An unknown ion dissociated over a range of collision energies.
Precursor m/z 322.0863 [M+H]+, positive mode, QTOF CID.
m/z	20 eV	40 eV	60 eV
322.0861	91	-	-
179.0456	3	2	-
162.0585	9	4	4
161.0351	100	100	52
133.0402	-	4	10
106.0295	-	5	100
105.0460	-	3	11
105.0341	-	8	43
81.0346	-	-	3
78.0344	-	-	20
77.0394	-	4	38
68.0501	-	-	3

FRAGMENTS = 161.0351 C8H5N2O2+; 133.0402 C7H5N2O+; 105.0460 C6H5N2+; 105.0341 C7H5O+; 78.0344 C5H4N+; 77.0394 C6H5+
FORMULA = C14H15N3O4S
SMILES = O=C(c1cc(-c2ccco2)[nH]n1)N1CC2CCS(=O)(=O)C2C1
NAME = (3aS,6aS)-5-[5-(furan-2-yl)-1H-pyrazole-3-carbonyl]-hexahydro-2H-1lambda6-thieno[2,3-c]pyrrole-1,1-dione
